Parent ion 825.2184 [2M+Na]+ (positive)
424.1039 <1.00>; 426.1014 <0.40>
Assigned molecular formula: C20H20ClN3O4
Instrument: Bruker timsTOF Pro 2
Collision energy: 40 eV
Collision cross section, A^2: 277.1
